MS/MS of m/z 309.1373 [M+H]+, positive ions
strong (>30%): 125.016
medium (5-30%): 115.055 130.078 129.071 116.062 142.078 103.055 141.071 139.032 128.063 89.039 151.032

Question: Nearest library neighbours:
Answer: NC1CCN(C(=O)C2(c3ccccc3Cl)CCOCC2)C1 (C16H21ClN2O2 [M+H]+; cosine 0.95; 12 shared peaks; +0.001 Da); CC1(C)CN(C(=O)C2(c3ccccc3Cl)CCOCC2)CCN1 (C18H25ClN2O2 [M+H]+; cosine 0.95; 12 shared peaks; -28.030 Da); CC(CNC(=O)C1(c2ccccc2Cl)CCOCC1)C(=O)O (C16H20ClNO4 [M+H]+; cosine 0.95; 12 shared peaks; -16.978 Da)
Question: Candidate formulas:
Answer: C16H21ClN2O2 (+2.8 ppm), C15H21N2O3P (+3.4 ppm), C22H16N2 (-4.3 ppm), C11H21FN4O3S (-5.9 ppm); 35 CHNOPSFCl formulas within 10 ppm
Question: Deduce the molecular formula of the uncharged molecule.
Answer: C16H21ClN2O2
Question: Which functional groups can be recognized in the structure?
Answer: amide; secondary amine; benzene ring; piperazine; aryl chloride
Question: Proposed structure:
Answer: O=C(N1CCNCC1)C1(c2ccccc2Cl)CCOCC1
Question: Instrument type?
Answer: Bruker timsTOF Pro 2
Question: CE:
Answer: 60 eV
Question: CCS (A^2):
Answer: 160.9
